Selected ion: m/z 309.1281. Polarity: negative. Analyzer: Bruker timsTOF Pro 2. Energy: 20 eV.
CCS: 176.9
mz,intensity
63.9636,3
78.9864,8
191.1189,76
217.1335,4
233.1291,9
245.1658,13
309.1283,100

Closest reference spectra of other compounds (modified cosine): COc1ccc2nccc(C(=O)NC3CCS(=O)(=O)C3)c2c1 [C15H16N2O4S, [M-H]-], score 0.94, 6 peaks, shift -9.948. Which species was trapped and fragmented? [M-H]-. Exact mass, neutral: 310.1351. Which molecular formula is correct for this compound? C15H22N2O3S. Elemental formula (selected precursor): C15H21N2O3S-. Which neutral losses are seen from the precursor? O2S (sulfur dioxide) to 245.1658. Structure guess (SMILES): CCc1cccc(C)c1NCC(=O)NC1CCS(=O)(=O)C1. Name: N-(1,1-dioxo-1lambda6-thiolan-3-yl)-2-[(2-ethyl-6-methylphenyl)amino]acetamide.
